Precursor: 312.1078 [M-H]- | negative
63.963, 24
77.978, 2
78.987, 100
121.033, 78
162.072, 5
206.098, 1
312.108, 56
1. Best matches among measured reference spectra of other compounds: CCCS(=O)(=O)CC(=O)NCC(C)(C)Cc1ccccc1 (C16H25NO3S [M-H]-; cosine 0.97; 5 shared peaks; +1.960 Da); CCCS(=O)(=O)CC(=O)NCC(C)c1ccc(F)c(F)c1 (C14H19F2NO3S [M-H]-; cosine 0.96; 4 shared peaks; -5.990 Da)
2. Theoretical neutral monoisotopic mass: 313.1148
3. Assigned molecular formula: C15H20FNO3S
4. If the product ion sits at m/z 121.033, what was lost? C11H10FNO
5. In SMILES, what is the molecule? CCCS(=O)(=O)CC(=O)NCC1(c2cccc(F)c2)CC1
6. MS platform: Bruker timsTOF Pro 2
7. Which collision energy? stepped 20/40/60 eV
8. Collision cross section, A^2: 174.1
